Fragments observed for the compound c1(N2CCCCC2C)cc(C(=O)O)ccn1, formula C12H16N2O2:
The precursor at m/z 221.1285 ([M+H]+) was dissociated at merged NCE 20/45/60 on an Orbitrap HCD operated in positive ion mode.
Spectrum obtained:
- 55.0541 0.274 [C4H7+]
- 66.0336 0.025
- 139.0501 0.116 [C6H7N2O2+]
- 151.0501 0.325 [C7H7N2O2+]
- 221.1286 1.000 [C12H17N2O2+]
